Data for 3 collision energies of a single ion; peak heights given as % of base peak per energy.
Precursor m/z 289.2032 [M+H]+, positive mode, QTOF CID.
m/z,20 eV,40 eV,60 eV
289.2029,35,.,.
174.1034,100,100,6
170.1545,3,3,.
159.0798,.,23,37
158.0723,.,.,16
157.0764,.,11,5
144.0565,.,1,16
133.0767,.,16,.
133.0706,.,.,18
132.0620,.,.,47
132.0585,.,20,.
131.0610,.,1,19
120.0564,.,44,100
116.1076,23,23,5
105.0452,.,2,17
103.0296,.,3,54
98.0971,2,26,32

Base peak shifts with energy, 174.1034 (C10H12N3+) first, then 120.0564 (C6H6N3+) at the top of the ramp.
1. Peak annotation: 174.1034 C10H12N3+; 158.0723 C9H8N3+; 157.0764 C10H9N2+; 120.0564 C6H6N3+; 116.1076 C6H14NO+; 105.0452 C6H5N2+; 103.0296 C6H3N2+; 98.0971 C6H12N+
2. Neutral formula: C16H24N4O
3. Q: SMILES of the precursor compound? CC1CN(C(C)(C)CNc2ncccc2C#N)CC(C)O1
